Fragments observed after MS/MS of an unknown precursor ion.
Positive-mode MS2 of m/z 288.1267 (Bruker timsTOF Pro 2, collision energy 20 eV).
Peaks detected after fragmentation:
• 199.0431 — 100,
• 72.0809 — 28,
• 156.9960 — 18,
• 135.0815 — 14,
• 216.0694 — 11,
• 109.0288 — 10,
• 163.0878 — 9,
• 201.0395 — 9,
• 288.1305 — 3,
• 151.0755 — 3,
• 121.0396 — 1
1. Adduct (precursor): [M+H]+
2. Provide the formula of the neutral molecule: C13H21NO4S
3. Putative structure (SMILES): N(C(CC)CO)S(=O)(=O)c1ccc(OCCC)cc1
